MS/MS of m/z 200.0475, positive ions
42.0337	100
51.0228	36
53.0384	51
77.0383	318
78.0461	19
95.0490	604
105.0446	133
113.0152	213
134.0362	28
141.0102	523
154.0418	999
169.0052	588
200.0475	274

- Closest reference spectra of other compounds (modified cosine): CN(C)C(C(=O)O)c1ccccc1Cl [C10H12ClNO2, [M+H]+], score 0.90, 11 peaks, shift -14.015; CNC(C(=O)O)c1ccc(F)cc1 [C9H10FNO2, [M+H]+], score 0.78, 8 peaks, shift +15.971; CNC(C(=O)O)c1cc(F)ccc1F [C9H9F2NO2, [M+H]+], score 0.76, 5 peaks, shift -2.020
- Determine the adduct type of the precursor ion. [M+H]+
- Provide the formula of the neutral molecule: C9H10ClNO2
- Assign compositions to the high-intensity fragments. 169.0052 C8H6ClO2+, 154.0418 C8H9ClN+, 141.0102 C7H6ClO+, 113.0152 C6H6Cl+, 77.0383 C6H5+
- Chemotaxonomic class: Carboxylic acids and derivatives
- Which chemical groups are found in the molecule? carboxylic acid, secondary amine, benzene ring, aryl chloride
- Can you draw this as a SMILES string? CNC(C(=O)O)c1ccccc1Cl
- MS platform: Orbitrap ID-X
- CE: NCE 20/30/60 merged
